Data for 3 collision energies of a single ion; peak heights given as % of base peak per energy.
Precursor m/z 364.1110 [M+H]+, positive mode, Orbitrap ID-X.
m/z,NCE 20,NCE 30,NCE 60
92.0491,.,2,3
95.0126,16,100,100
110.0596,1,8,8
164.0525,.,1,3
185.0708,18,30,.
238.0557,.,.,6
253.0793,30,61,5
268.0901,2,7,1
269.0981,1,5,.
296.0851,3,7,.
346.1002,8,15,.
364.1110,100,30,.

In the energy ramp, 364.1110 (C20H18N3O2S+) starts as the base peak and 95.0126 (C5H3O2+) ends as it.
{"fragments": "346.1002 C20H16N3OS+; 253.0793 C15H13N2S+; 185.0708 C11H9N2O+; 95.0126 C5H3O2+", "formula": "C20H17N3O2S", "smiles": "c12ccc(CC)cc1sc(N(Cc1ccccn1)C(=O)c1ccco1)n2"}
